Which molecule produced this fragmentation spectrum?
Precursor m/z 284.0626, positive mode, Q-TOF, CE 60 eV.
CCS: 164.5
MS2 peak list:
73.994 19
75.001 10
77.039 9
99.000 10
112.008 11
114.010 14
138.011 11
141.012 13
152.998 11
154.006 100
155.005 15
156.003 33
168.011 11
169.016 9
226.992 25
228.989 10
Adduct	[M+H]+
Formula	C12H14ClN3OS
Rdbe	7
Groups	methoxy, thioether, benzene ring, aryl chloride
Smiles	CCCSc1nc(-c2cc(Cl)ccc2OC)n[nH]1
